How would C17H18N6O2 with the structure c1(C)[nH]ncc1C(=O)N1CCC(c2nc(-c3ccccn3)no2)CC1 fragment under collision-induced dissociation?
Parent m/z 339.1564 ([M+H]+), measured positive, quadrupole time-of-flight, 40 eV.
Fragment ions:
Masse 82.0659, Int. 2; Masse 84.0819, Int. 9; Masse 109.0406, Int. 100; Masse 112.0767, Int. 19; Masse 120.0568, Int. 17; Masse 198.1025, Int. 2; Masse 214.1213, Int. 3; Masse 231.1251, Int. 63
Collision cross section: 173.1
